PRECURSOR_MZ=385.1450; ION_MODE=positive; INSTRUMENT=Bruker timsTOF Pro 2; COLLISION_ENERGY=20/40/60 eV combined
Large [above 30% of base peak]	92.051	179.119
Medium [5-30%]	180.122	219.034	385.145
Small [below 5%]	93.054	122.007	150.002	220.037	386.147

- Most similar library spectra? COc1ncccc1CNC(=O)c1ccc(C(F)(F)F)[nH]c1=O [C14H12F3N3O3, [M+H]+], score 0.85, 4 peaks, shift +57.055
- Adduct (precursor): [M+H]+
- Theoretical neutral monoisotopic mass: 384.1368
- Elemental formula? C18H20N6O2S
- Main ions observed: 219.034 C9H7N4OS+; 179.119 C10H15N2O+; 92.051 C6H6N+
- Candidate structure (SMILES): COCCN(Cc1cccnc1)Cc1nnc2n(C)c(=O)c3sccc3n12
